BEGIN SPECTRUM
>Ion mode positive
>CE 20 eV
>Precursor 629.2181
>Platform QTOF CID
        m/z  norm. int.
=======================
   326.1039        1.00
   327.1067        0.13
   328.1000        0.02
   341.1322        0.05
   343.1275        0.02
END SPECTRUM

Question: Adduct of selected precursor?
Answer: [2M+Na]+
Question: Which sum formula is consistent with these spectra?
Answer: C13H21NO5S
Question: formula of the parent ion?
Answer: C26H42N2NaO10S2+
